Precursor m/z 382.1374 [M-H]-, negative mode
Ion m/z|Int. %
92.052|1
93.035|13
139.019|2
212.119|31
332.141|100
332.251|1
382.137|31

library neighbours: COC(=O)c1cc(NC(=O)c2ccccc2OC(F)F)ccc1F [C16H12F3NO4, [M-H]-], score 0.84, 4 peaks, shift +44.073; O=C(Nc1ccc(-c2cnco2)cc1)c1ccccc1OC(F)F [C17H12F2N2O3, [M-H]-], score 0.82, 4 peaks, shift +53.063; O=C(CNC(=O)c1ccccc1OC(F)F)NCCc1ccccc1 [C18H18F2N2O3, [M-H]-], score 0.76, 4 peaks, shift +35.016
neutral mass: 383.1445
formula: C21H19F2N3O2
fragments: 332.141 C20H18N3O2-, 212.119 C13H14N3-
smiles: Cc1c(C2CC2)nn(-c2ccccc2)c1NC(=O)c1ccccc1OC(F)F
name: N-(3-cyclopropyl-4-methyl-1-phenyl-1H-pyrazol-5-yl)-2-(difluoromethoxy)benzamide
instrument: Bruker timsTOF Pro 2
collision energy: stepped 20/40/60 eV
ccs: 191.9
